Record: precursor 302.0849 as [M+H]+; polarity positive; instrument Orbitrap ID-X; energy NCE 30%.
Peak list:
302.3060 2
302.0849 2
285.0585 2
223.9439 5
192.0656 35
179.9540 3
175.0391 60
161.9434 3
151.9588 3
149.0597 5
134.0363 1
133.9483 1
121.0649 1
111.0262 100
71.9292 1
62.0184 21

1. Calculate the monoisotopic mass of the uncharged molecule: 301.0773
2. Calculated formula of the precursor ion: C16H16NO3S+
3. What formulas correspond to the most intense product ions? 192.0656 C10H10NO3+; 175.0391 C10H7O3+; 149.0597 C9H9O2+; 111.0262 C6H7S+
4. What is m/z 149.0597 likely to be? C9H9O2+
5. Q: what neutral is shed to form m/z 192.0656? C6H6S
6. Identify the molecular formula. C16H15NO3S
7. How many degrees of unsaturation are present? 10
8. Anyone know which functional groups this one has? amide, methoxy, benzene ring, furan, thiophene
9. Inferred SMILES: COc1cccc2cc(C(=O)NCCc3ccsc3)oc12
